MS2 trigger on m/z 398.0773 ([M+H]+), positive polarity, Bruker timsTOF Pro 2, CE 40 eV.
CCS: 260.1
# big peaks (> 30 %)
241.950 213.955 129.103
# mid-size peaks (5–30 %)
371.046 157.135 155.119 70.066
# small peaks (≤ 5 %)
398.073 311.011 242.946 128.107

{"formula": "C17H20ClN3O2S2", "name": "2-[2-(5-chlorothiophen-2-yl)-1,3-thiazol-4-yl]-1-{3-hydroxy-[1,3'-bipyrrolidin]-1'-yl}ethan-1-one", "smiles": "O=C(Cc1csc(-c2ccc(Cl)s2)n1)N1CCC(N2CCC(O)C2)C1"}
